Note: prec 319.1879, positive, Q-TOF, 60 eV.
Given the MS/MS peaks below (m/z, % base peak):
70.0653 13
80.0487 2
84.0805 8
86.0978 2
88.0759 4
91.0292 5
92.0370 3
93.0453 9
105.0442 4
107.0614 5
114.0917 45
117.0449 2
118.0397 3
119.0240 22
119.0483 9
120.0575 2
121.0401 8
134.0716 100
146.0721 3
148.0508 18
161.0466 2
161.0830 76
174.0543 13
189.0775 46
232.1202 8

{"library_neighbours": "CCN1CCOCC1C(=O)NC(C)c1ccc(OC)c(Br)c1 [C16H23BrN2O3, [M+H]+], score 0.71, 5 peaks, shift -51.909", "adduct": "[M+H]+", "candidate_formulas": "C15H22N6O2 (+0.6 ppm), C14H26F4O3 (-3.7 ppm), C13H27N4O3P (-4.6 ppm), C9H24F2N6O4 (-6.6 ppm); 24 CHNOPSFCl formulas within 10 ppm", "formula": "C15H22N6O2", "precursor_ion": "C15H23N6O2+", "smiles": "Cc1nn(C)c2ncc(NC(=O)NCCN3CCOCC3)cc12"}
